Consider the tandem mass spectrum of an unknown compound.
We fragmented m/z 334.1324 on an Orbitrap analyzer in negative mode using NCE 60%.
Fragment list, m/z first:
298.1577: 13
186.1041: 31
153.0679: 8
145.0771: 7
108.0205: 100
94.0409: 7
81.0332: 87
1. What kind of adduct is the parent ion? [M+Cl]-
2. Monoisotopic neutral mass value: 299.1634
3. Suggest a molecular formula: C17H21N3O2
4. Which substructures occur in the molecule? amide; benzene ring; pyrazole
5. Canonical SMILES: Cc1cccc(Cn2nccc2NC(=O)C2CCOCC2)c1
